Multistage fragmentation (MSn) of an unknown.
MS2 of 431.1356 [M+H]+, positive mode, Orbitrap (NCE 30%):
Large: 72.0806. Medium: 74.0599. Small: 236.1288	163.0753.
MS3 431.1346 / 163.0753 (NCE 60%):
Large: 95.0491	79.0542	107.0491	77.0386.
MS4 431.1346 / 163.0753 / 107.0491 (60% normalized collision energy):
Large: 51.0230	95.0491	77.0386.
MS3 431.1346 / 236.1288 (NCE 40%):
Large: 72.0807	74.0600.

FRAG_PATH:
C20H23ClF3N2O3+, minus C10H12ClF3N2O gives C10H11O2+, minus C3H4O gives C7H7O+
C20H23ClF3N2O3+, minus C7H5ClF3N gives C13H18NO3+
1. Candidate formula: C20H22ClF3N2O3
2. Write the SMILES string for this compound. CCOc1cccc(OCCN(C)C)c1C(=O)Nc1ccc(Cl)c(C(F)(F)F)c1
